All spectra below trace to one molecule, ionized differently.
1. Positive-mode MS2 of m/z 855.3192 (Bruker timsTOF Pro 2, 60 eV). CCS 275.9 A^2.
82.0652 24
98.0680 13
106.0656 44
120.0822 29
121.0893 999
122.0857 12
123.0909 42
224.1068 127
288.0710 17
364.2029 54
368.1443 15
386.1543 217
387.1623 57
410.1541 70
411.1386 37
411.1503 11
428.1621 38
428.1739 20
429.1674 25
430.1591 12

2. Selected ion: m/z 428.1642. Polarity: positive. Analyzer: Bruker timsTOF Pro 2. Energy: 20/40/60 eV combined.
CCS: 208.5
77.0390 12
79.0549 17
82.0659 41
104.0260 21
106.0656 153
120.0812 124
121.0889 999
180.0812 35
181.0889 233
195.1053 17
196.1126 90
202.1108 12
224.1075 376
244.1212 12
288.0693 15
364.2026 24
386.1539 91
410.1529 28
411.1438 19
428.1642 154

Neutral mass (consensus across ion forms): 427.1560 from 855.3192 as [2M+H]+, 427.1569 from 428.1642 as [M+H]+
Formula: C22H25N3O4S
Fragments: from the [2M+H]+ precursor, 123.0909 C7H11N2+; 121.0893 C8H11N+; 106.0656 C7H8N+
Smiles: Cc1ccc(NS(=O)(=O)c2ccc(C(=O)N3C4CCC3CC(=O)NC4)cc2)cc1C
